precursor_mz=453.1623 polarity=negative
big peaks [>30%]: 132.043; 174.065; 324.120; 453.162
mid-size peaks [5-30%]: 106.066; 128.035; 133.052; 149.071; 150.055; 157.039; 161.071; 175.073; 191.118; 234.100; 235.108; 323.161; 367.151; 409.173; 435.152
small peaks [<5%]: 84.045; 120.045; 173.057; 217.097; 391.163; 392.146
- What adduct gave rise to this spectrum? [M-H]-
- Calculate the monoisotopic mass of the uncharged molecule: 454.1713
- What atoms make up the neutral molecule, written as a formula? C20H22N8O5
- Fragment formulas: 435.152 C20H19N8O4-, 409.173 C19H21N8O3-, 191.118 C11H15N2O-, 161.071 C9H9N2O-, 150.055 C8H8NO2-, 149.071 C8H9N2O-, 128.035 C5H6NO3-, 106.066 C7H8N-
- Superclass/class: Organic acids and derivatives > Carboxylic acids and derivatives > Amino acids, peptides, and analogues
- 2D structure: CN(Cc1cnc2nc(N)nc(N)c2n1)c1ccc(C(=O)NC(CCC(=O)O)C(=O)O)cc1
- Which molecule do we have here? methotrexate
- MS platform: Orbitrap ID-X
- Energy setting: stepped or merged NCE 20/30/60
